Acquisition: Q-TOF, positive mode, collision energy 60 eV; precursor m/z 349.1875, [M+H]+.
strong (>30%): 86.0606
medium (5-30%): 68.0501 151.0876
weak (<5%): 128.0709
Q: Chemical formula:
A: C17H24N4O4
Q: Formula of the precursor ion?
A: C17H25N4O4+
Q: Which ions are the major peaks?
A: 151.0876 C8H11N2O+; 86.0606 C4H8NO+; 68.0501 C4H6N+
Q: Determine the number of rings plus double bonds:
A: 8
Q: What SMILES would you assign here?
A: COc1ccnc(N2CCN(C(=O)C3CC(O)CN3C(C)=O)CC2)c1
